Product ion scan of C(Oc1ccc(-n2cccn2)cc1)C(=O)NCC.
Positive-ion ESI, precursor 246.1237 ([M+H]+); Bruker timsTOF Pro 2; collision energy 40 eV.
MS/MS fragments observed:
mz:161.0714 | I:100; mz:160.0639 | I:89; mz:131.0610 | I:75; mz:132.0682 | I:43; mz:173.0717 | I:38;
mz:159.0556 | I:34; mz:133.0532 | I:31; mz:145.0766 | I:27; mz:134.0607 | I:23; mz:116.0503 | I:23;
mz:143.0613 | I:22; mz:118.0658 | I:20; mz:104.0502 | I:15; mz:120.0449 | I:10; mz:134.0480 | I:10;
mz:131.0495 | I:10
CCS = 162.1
